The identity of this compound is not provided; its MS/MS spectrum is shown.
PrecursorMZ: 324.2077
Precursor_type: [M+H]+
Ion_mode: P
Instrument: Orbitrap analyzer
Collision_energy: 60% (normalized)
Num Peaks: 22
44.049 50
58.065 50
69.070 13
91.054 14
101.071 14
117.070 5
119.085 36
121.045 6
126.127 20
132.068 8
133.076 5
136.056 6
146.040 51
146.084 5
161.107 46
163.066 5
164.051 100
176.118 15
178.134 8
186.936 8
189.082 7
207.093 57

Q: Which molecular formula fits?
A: C17H26FN3O2
Q: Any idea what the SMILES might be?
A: CN(CCNC(=O)NCC(O)c1cccc(F)c1)C1CCCC1
